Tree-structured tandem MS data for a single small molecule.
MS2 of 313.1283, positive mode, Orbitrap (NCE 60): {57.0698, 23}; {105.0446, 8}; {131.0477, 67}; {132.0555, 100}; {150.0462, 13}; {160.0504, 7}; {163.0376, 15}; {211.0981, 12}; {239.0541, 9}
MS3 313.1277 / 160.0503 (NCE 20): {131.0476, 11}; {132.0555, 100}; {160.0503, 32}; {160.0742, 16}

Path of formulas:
C14H16F3N4O+, minus C6H10F3N gives C8H6N3O+
Which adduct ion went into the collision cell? [M+H]+. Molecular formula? C14H15F3N4O. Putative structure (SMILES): CC(C)(C)C(NC(=O)c1ccnc2nccnc12)C(F)(F)F.
